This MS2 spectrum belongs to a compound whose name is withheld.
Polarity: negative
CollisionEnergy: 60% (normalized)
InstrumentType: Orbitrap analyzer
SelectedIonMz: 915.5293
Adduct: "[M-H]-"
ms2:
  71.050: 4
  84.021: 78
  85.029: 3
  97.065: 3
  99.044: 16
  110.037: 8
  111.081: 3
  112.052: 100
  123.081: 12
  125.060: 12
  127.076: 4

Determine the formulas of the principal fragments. 112.052 C6H8O2-; 99.044 C5H7O2-; 84.021 C4H4O2-
Q: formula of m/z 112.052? C6H8O2-
Mass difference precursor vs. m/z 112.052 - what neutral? C41H71O15
Neutral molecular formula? C47H80O17
Chemical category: Organooxygen compounds
Which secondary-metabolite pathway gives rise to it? Polyketides / Polyethers
Q: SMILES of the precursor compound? COC1CC(OC2CC(C3OC(C)(O)C(C)CC3C)OC2C2(C)CCC(C3(C)CCC4(CC(O)C(C)C(C(C)C5OC(O)(CC(=O)O)C(C)C(OC)C5OC)O4)O3)O2)OC(C)C1OC
What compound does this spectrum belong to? Maduramicin
